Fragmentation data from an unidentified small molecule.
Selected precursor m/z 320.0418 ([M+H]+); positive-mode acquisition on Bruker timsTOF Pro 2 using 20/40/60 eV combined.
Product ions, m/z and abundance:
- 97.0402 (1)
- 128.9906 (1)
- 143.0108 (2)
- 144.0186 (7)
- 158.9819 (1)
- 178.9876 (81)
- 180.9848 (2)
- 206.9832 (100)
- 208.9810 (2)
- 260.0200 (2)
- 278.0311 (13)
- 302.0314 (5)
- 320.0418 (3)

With [M+H]+ as the ion type, we get M = 320.0418 - 1.0073 = 319.0345.
Exam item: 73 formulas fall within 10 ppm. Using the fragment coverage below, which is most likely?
C7H6F5N5O4 +1.7 ppm, 100%
C12H9ClF3N3O2 +3.1 ppm, 100%
C11H9F3N3O3P +3.6 ppm, 100%
C13H10N3O5P -4.0 ppm, 100%
C7H9F4N5O3S -5.3 ppm, 100%
On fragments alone C12H9ClF3N3O2 and C7H6F5N5O4 are a draw. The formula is C12H9ClF3N3O2 (+3.1 ppm, RDBE 8).
Assigned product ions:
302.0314 C12H8ClF3N3O+, loss of water (H2O)
278.0311 C10H8ClF3N3O+, loss of C2H2O
206.9832 C8H3ClF3O+, loss of C4H7N3O
178.9876 C7H3ClF3+, loss of C5H7N3O2
Suggested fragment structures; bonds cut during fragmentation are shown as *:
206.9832 *C(=O)c1cc(Cl)cc(C(F)(F)F)c1
178.9876 *c1cc(Cl)cc(C(F)(F)F)c1
In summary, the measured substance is Cc1nc(CNC(=O)c2cc(Cl)cc(C(F)(F)F)c2)no1, of composition C12H9ClF3N3O2.
